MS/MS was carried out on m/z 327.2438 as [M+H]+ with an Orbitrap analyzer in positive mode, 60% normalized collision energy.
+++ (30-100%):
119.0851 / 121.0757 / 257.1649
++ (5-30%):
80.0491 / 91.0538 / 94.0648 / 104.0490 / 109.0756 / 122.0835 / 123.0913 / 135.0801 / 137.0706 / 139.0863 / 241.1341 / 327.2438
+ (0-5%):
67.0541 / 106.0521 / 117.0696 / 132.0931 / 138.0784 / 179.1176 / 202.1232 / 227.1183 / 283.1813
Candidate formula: C21H30N2O
Number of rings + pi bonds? 8
Structural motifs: aniline nitrogen; benzene ring; pyridine
Report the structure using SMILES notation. CCC(CC)Nc1cc(C)nc(Oc2c(C)cc(C)cc2C)c1C
